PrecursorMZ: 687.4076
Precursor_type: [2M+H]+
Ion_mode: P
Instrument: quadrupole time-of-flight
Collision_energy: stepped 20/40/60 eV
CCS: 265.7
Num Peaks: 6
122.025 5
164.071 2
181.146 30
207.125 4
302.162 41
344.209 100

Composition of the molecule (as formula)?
C18H25N5O2
State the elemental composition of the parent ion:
C36H51N10O4+
Which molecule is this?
5-[4-(4-ethyl-4H-1,2,4-triazol-3-yl)piperidine-1-carbonyl]-2-(propan-2-yloxy)pyridine
SMILES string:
CCn1cnnc1C1CCN(C(=O)c2ccc(OC(C)C)nc2)CC1
